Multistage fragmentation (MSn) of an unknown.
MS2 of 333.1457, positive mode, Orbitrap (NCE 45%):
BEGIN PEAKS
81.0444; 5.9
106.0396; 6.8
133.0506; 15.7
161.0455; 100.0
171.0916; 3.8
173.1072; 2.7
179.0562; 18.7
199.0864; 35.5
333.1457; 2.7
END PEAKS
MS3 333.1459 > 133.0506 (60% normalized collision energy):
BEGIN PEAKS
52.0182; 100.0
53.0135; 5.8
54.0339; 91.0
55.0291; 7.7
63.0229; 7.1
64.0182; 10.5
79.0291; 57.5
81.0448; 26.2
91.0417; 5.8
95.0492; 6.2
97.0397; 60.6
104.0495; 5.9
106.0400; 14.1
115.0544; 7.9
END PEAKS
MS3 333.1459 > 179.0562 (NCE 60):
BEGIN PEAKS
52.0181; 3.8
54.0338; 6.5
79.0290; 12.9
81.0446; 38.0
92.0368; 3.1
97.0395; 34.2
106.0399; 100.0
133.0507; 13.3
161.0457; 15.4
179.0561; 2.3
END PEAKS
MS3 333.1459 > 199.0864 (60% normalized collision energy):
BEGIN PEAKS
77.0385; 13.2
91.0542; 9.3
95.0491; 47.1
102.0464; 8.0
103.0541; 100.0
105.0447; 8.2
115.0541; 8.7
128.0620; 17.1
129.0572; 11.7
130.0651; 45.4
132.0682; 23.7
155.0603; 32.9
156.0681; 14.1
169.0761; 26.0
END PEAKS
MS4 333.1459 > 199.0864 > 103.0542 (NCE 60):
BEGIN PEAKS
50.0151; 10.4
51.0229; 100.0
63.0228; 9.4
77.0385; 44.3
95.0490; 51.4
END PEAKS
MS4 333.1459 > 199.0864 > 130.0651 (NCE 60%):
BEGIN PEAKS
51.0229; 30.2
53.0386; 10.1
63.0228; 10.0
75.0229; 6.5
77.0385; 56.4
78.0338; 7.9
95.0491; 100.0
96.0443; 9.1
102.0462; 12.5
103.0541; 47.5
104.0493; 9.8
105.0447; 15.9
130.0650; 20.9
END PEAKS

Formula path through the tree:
C18H17N6O+ -(C12H12N2O)-> C6H5N4+
C18H17N6O+ -(C6H6N4)-> C12H11N2O+
Ionized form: [M+H]+
Proposed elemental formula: C18H16N6O
Assigned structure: Cc1cc(C)n(-c2ccc(C(=O)Nc3cn4cccnc4n3)cc2)n1
